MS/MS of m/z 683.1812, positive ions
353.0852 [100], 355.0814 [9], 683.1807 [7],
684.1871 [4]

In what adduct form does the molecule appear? [2M+Na]+. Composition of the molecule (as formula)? C16H15FN4OS. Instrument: Bruker timsTOF Pro 2. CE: 20 eV. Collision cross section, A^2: 268.0.
